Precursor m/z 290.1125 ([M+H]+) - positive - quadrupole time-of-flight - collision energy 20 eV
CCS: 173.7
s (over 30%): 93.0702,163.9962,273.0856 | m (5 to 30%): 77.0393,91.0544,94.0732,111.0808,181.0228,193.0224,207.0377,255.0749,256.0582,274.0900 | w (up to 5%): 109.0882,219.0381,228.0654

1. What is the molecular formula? C12H14F3N3O2
2. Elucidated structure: NC1CC(NC(=O)c2coc(C(F)(F)F)n2)C12CCC2
